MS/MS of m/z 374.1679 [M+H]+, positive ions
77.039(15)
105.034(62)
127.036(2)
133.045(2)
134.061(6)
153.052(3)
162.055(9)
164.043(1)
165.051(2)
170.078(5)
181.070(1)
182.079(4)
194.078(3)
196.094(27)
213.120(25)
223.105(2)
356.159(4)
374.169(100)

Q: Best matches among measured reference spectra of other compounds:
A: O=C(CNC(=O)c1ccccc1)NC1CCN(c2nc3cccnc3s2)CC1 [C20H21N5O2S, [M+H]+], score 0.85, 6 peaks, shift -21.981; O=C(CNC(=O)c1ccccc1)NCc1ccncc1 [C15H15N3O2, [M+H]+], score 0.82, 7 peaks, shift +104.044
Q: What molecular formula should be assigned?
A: C20H21F2N3O2
Q: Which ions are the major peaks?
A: 213.120 C11H15F2N2+; 196.094 C11H12F2N+; 162.055 C9H8NO2+; 105.034 C7H5O+; 77.039 C6H5+
Q: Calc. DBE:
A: 11
Q: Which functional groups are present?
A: amide, tertiary amine, benzene ring, pyrrolidine, aryl fluoride
Q: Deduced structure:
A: CN1CCC(NC(=O)CNC(=O)c2ccccc2)C1c1ccc(F)c(F)c1
Q: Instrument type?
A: Bruker timsTOF Pro 2
Q: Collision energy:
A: stepped 20/40/60 eV
Q: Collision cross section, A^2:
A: 188.5
